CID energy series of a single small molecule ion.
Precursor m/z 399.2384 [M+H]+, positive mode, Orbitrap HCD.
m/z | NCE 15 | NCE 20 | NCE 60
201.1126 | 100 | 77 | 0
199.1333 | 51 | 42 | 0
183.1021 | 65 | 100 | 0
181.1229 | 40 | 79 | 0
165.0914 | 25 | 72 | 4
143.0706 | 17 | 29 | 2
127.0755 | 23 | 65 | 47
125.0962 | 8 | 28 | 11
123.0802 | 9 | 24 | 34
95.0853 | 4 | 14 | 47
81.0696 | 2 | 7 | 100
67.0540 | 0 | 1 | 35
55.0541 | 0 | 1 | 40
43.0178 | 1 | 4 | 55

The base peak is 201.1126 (C10H17O4+) when the collision energy is low and 81.0696 (C6H9+) when it is high.
1. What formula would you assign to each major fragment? 201.1126 C10H17O4+, 199.1333 C11H19O3+, 183.1021 C10H15O3+, 181.1229 C11H17O2+, 165.0914 C10H13O2+, 143.0706 C7H11O3+, 127.0755 C7H11O2+, 125.0962 C8H13O+
2. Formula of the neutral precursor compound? C21H34O7
3. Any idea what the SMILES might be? C(C)(C(=O)OC(CC)CC1CCC(C(C)C(=O)O)O1)C1CCC(CC(C)=O)O1
